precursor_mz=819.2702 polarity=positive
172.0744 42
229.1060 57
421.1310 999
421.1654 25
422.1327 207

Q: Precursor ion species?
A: [2M+Na]+
Q: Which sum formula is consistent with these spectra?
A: C20H22N4O3S
Q: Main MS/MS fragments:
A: 229.1060 C10H14N4NaO+
Q: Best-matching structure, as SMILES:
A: COC1CC(c2nc(C3CC3)n[nH]2)N(S(=O)(=O)c2cccc3ccccc23)C1
Q: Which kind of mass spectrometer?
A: Bruker timsTOF Pro 2
Q: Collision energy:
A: 60 eV
Q: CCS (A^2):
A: 282.0
